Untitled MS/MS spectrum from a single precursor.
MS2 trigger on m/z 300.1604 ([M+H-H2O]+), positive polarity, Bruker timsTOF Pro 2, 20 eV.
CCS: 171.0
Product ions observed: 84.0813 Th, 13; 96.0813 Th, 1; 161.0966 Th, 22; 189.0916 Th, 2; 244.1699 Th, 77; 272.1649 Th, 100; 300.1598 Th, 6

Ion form [M+H-H2O]+; neutral M computed as 300.1604 + 17.0033 = 317.1637.
Q: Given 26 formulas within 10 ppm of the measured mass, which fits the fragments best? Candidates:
C9H25FN5O4P +2.7 ppm, 100%
C18H23NO4 +3.1 ppm, 100%
C8H21F2N7O4 +4.3 ppm, 89%
Rather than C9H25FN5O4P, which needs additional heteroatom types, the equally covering C18H23NO4 is selected (+3.1 ppm, RDBE 8).
Observed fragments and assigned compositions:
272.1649 C17H22NO2+, loss of carbon monoxide (CO)
244.1699 C16H22NO+, loss of C2O2
161.0966 C11H13O+, loss of C7H9NO2
84.0813 C5H10N+, loss of C13H12O3
The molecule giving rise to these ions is O=C(O)CC1CN(C(=O)C2(Cc3ccccc3)CCC2)CCO1 (C18H23NO4).
